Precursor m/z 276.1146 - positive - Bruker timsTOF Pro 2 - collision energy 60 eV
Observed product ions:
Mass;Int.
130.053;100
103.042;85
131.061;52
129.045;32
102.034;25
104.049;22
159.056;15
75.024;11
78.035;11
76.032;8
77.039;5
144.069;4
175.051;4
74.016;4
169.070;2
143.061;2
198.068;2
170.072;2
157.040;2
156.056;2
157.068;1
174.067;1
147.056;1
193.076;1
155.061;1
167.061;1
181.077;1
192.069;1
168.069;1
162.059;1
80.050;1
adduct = [M+H]+
formula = C14H14FN3O2
smiles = O=C(c1ccnc2ccncc12)N1CC(F)CC1CO
name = [(2S,4S)-4-fluoro-1-(1,6-naphthyridine-4-carbonyl)pyrrolidin-2-yl]methanol
